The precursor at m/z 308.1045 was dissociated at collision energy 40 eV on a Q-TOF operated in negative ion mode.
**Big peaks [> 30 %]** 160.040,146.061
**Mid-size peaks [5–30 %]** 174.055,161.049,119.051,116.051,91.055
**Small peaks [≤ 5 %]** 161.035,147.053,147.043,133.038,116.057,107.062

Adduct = [M-H]-
Candidate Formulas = C17H15N3O3 (+1.4 ppm), C13H19F3NO2P (+4.0 ppm), C12H21FNO5P (-7.6 ppm), C13H21ClFNO4 (-8.2 ppm); 40 CHNOPSFCl formulas within 10 ppm
Formula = C17H15N3O3
Fragments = 174.055 C10H8NO2-; 161.049 C9H7NO2-; 160.040 C9H6NO2-; 146.061 C9H8NO-; 116.051 C8H6N-
Rdbe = 12
Groups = amide; imide; benzene ring; pyridine
Smiles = O=C1c2cc(C)ccc2C(=O)N1CC(=O)Nc1cnccc1C
